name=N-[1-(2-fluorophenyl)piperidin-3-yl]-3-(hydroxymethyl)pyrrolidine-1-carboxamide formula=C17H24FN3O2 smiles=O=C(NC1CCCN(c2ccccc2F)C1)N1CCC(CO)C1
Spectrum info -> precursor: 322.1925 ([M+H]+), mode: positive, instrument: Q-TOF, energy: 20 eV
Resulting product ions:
mz,intensity,formula
221.1093,100,C12H14FN2O+
322.1933,44,C17H25FN3O2+
102.0921,30,C5H12NO+
178.1036,8,C11H13FN+
CCS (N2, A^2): 176.3
